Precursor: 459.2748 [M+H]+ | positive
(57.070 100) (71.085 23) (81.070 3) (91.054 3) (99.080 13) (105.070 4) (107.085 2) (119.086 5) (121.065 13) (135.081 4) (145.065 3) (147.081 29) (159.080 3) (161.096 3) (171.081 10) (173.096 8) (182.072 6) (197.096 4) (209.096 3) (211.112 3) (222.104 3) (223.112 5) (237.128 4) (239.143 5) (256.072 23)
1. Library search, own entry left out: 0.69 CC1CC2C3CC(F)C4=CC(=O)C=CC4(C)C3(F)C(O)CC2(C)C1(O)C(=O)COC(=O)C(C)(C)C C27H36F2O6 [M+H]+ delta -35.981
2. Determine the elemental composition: C27H38O6
3. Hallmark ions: 57.070 = butyl cation
4. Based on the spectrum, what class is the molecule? Pregnane steroids
5. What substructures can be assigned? ester, ketone, alcohol, steroid-type tetracycle
6. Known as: prednisolone tebutate
7. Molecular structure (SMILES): C(=O)(COC(=O)CC(C)(C)C)C1(O)CCC2C3CCC4=CC(=O)C=CC4(C)C3C(O)CC21C
8. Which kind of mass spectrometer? Orbitrap ID-X
9. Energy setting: NCE 60
